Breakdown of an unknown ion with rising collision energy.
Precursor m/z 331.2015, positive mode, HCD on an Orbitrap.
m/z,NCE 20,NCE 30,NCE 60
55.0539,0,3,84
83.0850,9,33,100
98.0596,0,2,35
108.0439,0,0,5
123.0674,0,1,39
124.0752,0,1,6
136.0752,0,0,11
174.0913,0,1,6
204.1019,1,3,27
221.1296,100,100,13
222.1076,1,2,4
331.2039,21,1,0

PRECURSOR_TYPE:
[M+H]+
Label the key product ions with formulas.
204.1019 C12H14NO2+; 136.0752 C8H10NO+; 123.0674 C7H9NO+; 98.0596 C5H8NO+; 83.0850 C6H11+; 55.0539 C4H7+
Anyone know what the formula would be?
C19H26N2O3
Canonical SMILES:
COc1ccc(N2CC(CNC(=O)C3CCCCC3)CC2=O)cc1
